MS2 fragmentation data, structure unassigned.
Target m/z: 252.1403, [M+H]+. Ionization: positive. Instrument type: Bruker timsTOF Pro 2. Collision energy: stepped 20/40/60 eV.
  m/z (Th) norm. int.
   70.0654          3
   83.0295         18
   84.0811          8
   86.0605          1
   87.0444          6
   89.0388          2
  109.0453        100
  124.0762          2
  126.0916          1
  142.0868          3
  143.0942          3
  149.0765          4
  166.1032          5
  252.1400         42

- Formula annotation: C14H18FNO2
- Annotated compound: 4-{cyclopropyl[(3-fluorophenyl)methyl]amino}butanoic acid
- Best-matching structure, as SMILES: O=C(O)CCCN(Cc1cccc(F)c1)C1CC1
